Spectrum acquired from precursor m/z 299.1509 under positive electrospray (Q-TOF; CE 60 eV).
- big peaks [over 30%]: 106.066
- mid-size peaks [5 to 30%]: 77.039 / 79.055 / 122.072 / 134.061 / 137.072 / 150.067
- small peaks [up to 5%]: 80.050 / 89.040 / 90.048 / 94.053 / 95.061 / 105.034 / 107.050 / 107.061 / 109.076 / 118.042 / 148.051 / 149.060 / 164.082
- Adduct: [M+H]+
- Elemental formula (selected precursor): C16H19N4O2+
- Which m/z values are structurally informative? 105.034 = benzoyl, 77.039 = phenyl
- Composition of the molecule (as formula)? C16H18N4O2
- Name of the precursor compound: 4-({3-methoxy-5H,6H,7H,8H-pyrido[4,3-c]pyridazin-6-yl}methyl)benzamide
- Proposed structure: COc1cc2c(nn1)CCN(Cc1ccc(C(N)=O)cc1)C2
